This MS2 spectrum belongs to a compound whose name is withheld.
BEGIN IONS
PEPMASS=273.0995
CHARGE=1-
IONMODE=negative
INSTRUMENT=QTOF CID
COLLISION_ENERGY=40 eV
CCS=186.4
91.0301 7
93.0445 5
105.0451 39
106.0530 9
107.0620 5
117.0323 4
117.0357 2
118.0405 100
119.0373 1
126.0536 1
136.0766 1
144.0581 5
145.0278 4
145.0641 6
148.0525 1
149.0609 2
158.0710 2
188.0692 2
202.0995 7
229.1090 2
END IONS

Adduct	[M-H]-
Neutral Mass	274.1066
Precursor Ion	C13H13N4O3-
Fragments	202.0995 C11H12N3O-, 118.0405 C6H4N3-
Formula	C13H14N4O3
Rdbe	9
Groups	carboxylic acid, amide, piperidine, imidazole
Smiles	O=C(O)C1CCCCN1C(=O)c1cnc2cccnn12
